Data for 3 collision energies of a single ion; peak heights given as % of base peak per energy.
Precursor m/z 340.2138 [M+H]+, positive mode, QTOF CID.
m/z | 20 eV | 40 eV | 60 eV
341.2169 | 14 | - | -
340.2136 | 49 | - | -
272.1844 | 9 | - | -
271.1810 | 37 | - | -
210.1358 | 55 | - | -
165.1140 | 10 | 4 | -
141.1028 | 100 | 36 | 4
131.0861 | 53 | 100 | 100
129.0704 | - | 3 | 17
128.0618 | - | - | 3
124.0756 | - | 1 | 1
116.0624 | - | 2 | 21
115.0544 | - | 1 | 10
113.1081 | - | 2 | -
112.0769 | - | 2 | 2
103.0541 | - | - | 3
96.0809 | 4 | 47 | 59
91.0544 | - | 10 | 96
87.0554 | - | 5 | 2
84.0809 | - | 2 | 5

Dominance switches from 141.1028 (C7H13N2O+) to 131.0861 (C10H11+) across the collision energy range.
Q: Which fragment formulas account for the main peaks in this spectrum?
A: 271.1810 C17H23N2O+; 210.1358 C9H16N5O+; 165.1140 C8H13N4+; 141.1028 C7H13N2O+; 131.0861 C10H11+; 129.0704 C10H9+; 116.0624 C9H8+; 96.0809 C6H10N+
Q: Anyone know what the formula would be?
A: C19H25N5O
Q: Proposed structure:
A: O=C(CN1CCCC1Cn1cncn1)NC1CCCc2ccccc21
